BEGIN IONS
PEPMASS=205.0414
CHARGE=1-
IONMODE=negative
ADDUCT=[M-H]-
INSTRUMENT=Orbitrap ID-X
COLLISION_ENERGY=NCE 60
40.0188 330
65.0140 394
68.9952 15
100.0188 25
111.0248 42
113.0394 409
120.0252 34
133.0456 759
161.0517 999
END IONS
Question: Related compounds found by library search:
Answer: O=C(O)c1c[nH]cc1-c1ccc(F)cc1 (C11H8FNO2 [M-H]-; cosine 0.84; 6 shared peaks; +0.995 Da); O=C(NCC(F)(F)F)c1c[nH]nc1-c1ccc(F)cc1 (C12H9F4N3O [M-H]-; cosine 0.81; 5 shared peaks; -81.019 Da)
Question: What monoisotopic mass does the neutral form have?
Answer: 206.0492
Question: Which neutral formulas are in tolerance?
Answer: C5H8ClFN6 (+1.8 ppm), C10H7FN2O2 (-2.3 ppm), C13H6N2O (+3.2 ppm); 5 CHNOPSFCl formulas within 5 ppm
Question: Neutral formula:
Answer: C10H7FN2O2
Question: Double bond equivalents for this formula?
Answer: 8
Question: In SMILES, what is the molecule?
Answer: C(=O)(O)c1cn[nH]c1-c1ccc(F)cc1
